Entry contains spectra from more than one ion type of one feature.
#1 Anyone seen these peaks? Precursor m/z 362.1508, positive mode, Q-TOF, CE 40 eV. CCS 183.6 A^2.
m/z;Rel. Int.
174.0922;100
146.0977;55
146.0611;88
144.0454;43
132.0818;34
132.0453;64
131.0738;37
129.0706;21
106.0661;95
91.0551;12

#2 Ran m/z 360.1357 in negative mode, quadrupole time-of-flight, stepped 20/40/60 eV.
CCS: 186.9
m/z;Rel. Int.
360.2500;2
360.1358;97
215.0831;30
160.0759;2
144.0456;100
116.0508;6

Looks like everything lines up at 361.1435 from 362.1508 as [M+H]+; 361.1430 from 360.1357 as [M-H]- neutral.
Based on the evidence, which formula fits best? C21H19N3O3
Fragment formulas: from the [M+H]+ precursor, 174.0922 C11H12NO+, 146.0977 C10H12N+, 146.0611 C9H8NO+, 132.0453 C8H6NO+, 106.0661 C7H8N+
Output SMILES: O=C(NCc1cccc(NC(=O)C2CC2)c1)c1cc2ccccc2c(=O)[nH]1
